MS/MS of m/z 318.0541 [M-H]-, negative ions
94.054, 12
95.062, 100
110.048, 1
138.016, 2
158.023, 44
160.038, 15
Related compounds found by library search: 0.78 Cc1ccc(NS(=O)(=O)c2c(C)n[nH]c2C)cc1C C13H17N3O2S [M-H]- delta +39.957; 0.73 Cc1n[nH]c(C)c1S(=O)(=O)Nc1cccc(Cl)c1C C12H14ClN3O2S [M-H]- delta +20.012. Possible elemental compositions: C17H10ClN5 (-3.4 ppm), C12H12F3N3O2S (+3.6 ppm), C9H11ClFN7O3 (+5.6 ppm); 75 CHNOPSFCl formulas within 10 ppm. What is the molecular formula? C12H12F3N3O2S. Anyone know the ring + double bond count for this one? 7. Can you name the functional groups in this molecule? aniline nitrogen; sulfonamide; benzene ring; pyrazole; trifluoromethyl. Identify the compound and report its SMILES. Cc1n[nH]c(C)c1S(=O)(=O)Nc1cccc(C(F)(F)F)c1. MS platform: Bruker timsTOF Pro 2. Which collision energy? 60 eV. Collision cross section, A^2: 162.7.
